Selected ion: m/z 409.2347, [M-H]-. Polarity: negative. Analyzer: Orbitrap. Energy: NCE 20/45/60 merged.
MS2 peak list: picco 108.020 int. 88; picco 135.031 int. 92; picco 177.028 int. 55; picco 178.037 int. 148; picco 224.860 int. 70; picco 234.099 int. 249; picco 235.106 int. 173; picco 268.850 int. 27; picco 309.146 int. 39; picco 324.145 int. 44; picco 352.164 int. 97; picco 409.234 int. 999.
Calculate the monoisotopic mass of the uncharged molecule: 410.2430. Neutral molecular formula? C22H30N6O2. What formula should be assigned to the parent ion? C22H29N6O2-. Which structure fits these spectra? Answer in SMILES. CCCCOc1nc(N)c2c(n1)N(Cc1cccc(CN3CCCC3)c1)CC(=O)N2. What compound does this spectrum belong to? Vesatolimod.
